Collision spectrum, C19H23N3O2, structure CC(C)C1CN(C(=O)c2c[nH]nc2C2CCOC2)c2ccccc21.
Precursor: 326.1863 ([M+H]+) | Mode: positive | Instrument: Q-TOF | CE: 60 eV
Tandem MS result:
65.0392 142
77.0388 89
80.0498 151
81.0451 238
92.0499 999
94.0657 76
106.0654 699
109.0401 269
109.0770 138
118.0652 169
119.0609 883
120.0803 149
135.0559 161
137.0713 99
147.0550 136
Collision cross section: 177.7
